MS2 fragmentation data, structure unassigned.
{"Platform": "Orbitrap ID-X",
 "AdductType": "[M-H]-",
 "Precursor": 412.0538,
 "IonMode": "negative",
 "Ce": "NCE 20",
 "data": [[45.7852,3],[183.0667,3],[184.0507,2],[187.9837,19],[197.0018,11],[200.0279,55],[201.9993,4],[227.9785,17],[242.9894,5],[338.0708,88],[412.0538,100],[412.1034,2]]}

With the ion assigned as [M-H]-, the free molecule has mass 412.0538 + 1.0073 = 413.0611.
Got 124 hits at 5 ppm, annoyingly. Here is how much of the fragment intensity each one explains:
C13H16ClN9OS2 +0.7 ppm, 99%
C12H16N9O2PS2 +1.2 ppm, 99%
C15H13F2N5O5S +1.3 ppm, 99%
C18H15N5O3S2 -1.3 ppm, 99%
Coverage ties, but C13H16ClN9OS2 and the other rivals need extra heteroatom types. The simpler C18H15N5O3S2 is right (-1.3 ppm; RDBE 14).
Top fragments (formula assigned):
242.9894 C8H7N2O3S2-, loss of C10H7N3
227.9785 C8H6NO3S2-, loss of C10H8N4
201.9993 C7H8NO2S2-, loss of C11H6N4O
197.0018 C7H5N2O3S-, loss of C11H9N3S
Fragment-to-structure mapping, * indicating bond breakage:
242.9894 *SCC(=O)Nc1ccc(S(N)(=O)=O)cc1
227.9785 *SCC(=O)Nc1ccc(S(*)(=O)=O)cc1
197.0018 *C(=O)Nc1ccc(S(N)(=O)=O)cc1
It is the C18H15N5O3S2 compound drawn as c1cccc2c1ccc1nnc(SCC(=O)Nc3ccc(S(N)(=O)=O)cc3)n12.
